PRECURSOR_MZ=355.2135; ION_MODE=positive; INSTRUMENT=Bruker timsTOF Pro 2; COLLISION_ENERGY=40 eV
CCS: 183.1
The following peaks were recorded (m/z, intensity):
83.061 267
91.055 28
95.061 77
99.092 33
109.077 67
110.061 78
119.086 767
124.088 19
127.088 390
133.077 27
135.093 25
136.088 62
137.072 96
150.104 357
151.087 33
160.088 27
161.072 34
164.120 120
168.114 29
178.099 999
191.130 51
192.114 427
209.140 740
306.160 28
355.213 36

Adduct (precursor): [M+H]+. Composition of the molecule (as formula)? C20H26N4O2. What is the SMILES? N(C(=O)Cc1cc(C)ccc1C)C1CCC(=O)N(C)C1c1cncn1C. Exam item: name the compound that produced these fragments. 2-(2,5-dimethylphenyl)-N-[(2R,3R)-1-methyl-2-(1-methyl-1H-imidazol-5-yl)-6-oxopiperidin-3-yl]acetamide.
